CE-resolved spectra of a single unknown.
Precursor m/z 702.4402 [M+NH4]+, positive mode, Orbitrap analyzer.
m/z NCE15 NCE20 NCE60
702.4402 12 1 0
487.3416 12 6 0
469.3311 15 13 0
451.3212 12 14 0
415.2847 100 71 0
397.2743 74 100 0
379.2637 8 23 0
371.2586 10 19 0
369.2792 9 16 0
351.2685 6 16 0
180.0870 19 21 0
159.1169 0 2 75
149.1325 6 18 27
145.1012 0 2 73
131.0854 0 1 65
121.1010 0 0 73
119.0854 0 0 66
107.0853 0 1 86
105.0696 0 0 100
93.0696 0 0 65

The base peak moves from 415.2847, C26H39O4+, at the lowest energy to 105.0696, C8H9+, at the highest.
formula	C36H60O12
class	Prenol lipids / Terpene glycosides
smiles	CC(CC(O)C(O)C(C)(C)O)C1CCC2(C)C3CCC4C(C)(C(=O)OC5OC(CO)C(O)C(O)C5O)C(O)CC(O)C45CC35CCC12C
